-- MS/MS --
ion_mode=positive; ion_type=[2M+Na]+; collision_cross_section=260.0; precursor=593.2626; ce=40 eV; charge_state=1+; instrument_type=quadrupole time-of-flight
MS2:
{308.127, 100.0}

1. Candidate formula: C17H19NO3
